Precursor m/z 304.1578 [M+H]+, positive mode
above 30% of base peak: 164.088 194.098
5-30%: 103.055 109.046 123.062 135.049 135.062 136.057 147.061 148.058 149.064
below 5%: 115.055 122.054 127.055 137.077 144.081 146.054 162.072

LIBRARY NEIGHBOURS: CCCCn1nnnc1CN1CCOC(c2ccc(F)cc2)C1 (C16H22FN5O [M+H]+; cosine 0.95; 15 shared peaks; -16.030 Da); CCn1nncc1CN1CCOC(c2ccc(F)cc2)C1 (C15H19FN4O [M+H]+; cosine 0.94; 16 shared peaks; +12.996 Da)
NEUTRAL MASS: 303.1495
FORMULA: C15H18FN5O
PRECURSOR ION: C15H19FN5O+
FRAGMENTS: 194.098 C11H13FNO+; 164.088 C10H11FN+; 147.061 C10H8F+; 136.057 C8H7FN+; 135.062 C9H8F+; 135.049 C8H6FN+; 123.062 C8H8F+; 109.046 C7H6F+
SMILES: c1cc(C2CN(Cc3nnnn3C3CC3)CCO2)ccc1F
NAME: 4-[(1-cyclopropyl-1H-1,2,3,4-tetrazol-5-yl)methyl]-2-(4-fluorophenyl)morpholine
INSTRUMENT: Bruker timsTOF Pro 2
COLLISION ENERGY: 40 eV
CCS: 175.9
